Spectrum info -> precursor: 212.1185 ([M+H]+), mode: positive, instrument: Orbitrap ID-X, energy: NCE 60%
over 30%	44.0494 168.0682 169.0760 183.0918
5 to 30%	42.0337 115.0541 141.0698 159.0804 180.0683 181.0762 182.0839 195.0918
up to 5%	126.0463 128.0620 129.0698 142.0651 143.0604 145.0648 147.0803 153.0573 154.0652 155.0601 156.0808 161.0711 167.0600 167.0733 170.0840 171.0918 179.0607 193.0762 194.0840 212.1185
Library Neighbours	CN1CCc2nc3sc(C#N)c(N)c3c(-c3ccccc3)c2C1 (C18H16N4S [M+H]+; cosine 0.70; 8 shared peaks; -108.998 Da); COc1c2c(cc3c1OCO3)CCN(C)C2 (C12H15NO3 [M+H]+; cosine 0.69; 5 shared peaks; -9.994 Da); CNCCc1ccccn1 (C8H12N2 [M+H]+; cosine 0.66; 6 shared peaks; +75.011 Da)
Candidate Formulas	C13H13N3 (+1.3 ppm), C10H14FN3O (-4.1 ppm), C5H17N5O2S (+4.4 ppm)
Formula	C13H13N3
Name	Varenicline
Smiles	c1c2c(cc3nccnc13)C1CNCC2C1
